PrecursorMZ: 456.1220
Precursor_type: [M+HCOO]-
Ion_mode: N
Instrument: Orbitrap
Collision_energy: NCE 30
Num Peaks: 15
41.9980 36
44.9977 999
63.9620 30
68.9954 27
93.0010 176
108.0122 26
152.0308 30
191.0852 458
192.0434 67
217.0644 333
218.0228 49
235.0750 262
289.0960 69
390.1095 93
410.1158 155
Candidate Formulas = C16H21F4N3O3S (-0.4 ppm), C12H23FN7O4PS (-3.9 ppm), C15H19FN7O4P (+4.3 ppm), C21H27ClFNS2 (-4.7 ppm); 92 CHNOPSFCl formulas within 5 ppm
Formula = C16H21F4N3O3S
Precursor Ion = C17H22F4N3O5S-
Smiles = O=S(=O)(CC)N1CCC(NC(=O)NCc2ccc(F)cc2C(F)(F)F)CC1
